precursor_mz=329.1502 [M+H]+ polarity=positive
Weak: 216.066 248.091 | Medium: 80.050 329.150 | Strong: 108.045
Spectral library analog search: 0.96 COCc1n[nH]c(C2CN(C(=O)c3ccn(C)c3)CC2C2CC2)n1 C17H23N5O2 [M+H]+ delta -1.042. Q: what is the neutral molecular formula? C18H20N2O4. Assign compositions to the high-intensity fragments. 108.045 C6H6NO+; 80.050 C5H6N+. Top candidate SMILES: COC(=O)C1CN(C(=O)c2cccn2C)CC1c1ccc(O)cc1. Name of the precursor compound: rac-methyl (3R,4S)-4-(4-hydroxyphenyl)-1-(1-methyl-1H-pyrrole-2-carbonyl)pyrrolidine-3-carboxylate. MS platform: Bruker timsTOF Pro 2. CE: 20/40/60 eV combined. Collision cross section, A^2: 178.0.
